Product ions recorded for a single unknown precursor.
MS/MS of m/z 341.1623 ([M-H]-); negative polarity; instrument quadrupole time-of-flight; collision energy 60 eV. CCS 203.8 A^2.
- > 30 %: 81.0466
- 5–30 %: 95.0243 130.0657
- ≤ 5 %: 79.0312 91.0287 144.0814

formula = C18H22N4O3
groups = carboxylic acid; amide; aniline nitrogen; benzene ring; piperazine; pyrazole
smiles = N1(C(=O)c2cc(C(=O)O)nn2C)CCN(c2ccc(C)cc2C)CC1
